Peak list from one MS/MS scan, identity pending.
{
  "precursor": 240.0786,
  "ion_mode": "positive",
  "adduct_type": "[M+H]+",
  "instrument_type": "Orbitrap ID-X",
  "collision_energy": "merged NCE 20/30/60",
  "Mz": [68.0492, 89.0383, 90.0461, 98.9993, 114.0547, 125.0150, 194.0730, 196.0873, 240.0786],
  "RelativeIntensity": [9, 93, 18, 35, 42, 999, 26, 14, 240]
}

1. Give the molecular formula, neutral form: C12H14ClNO2
2. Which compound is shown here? 1-(4-Chloro-benzyl)-pyrrolidine-2-carboxylic acid
3. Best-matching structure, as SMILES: O=C(O)C1CCCN1Cc1ccc(Cl)cc1
